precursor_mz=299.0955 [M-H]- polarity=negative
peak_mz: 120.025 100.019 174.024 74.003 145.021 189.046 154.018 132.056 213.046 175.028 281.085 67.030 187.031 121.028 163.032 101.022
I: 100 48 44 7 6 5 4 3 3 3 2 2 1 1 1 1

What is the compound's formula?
C15H13FN4O2
Which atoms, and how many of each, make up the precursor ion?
C15H12FN4O2-
Any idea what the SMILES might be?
c1cc(C(=O)NC2CC(O)C2n2cccn2)cc(C#N)c1F
MS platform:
Bruker timsTOF Pro 2
Which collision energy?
40 eV
Collision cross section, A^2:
166.5
